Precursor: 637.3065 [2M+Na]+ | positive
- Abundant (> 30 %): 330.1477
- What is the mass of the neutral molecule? 307.1584
- Predicted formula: C17H22FNO3
- Annotated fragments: 330.1477 C17H22FNNaO3+
- MS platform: Bruker timsTOF Pro 2
- Which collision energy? 40 eV
- Collision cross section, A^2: 251.6
